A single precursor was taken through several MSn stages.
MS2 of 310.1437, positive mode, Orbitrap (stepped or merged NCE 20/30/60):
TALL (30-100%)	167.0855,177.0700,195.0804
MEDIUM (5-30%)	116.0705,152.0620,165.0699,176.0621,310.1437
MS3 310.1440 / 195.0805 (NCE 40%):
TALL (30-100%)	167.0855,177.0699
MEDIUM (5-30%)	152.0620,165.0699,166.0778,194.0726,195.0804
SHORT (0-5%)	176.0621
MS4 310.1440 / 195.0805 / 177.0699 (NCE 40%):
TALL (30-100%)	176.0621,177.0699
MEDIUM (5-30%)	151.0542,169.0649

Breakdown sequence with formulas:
C19H20NO3+, minus C5H9NO2 gives C14H11O+, minus H2O gives C14H9+
- Selected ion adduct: [M+H]+
- Give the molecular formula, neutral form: C19H19NO3
- SMILES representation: O=C(O)C1CCN(C(=O)C2CC2c2ccc3ccccc3c2)C1
